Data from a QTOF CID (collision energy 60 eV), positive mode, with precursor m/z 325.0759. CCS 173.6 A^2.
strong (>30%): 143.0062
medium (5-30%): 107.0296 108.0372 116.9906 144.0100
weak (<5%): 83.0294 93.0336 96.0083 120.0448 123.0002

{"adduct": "[M+H]+", "formula": "C15H14ClFN2O3", "precursor_ion": "C15H15ClFN2O3+", "rdbe": "9", "smiles": "O=C(NCc1ccc(F)c(Cl)c1)c1ncoc1C1CCCO1"}
